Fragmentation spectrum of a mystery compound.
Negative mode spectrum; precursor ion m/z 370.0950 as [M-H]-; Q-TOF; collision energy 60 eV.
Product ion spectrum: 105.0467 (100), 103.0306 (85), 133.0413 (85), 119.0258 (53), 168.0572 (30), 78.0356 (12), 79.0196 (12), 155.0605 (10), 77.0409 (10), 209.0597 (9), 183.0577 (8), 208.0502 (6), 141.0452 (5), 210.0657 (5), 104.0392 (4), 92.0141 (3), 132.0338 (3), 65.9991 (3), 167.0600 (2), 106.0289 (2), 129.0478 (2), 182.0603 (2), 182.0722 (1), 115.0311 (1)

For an [M-H]- ion, the uncharged species has mass 370.0950 + 1.0073 = 371.1023 Da.
The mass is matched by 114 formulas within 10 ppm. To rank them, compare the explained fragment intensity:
C11H15FN9O3P +0.9 ppm, 100%
C20H13N5O3 +1.2 ppm, 100%
C17H14FN5O4 -1.9 ppm, 100%
C18H18N3O4P -3.3 ppm, 100%
C15H14ClN9O +3.5 ppm, 100%
Fragment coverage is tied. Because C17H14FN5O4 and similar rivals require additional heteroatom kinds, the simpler C20H13N5O3 is chosen (+1.2 ppm; RDBE 17).
Sub-formulas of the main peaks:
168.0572 C10H6N3-, loss of C10H6N2O3
133.0413 C7H5N2O-, loss of C13H7N3O2
119.0258 C6H3N2O-, loss of C14H9N3O2
105.0467 C6H5N2-, loss of C14H7N3O3
103.0306 C6H3N2-, loss of C14H9N3O3
79.0196 C5H3O-, loss of C15H9N5O2
78.0356 C5H4N-, loss of C15H8N4O3
Product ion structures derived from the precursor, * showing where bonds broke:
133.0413 *c1cn[nH]c1-c1ccco1
119.0258 *Oc1ccnc(C#N)c1
105.0467 *c1ccnc(C#N)c1
103.0306 *c1ccnc(C#N)c1
In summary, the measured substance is N#Cc1cc(Oc2ccc(NC(=O)c3cn[nH]c3-c3ccco3)cc2)ccn1, of composition C20H13N5O3.
